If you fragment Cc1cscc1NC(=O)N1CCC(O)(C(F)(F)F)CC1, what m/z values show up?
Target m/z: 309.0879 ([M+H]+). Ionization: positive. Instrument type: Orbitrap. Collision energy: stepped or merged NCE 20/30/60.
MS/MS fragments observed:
above 30% of base peak: 170.079, 196.058
5-30%: 309.088, 115.035, 132.062, 152.068, 56.013, 77.020, 85.045, 135.042, 140.017
below 5%: 56.049, 105.051, 103.035, 74.024, 125.021
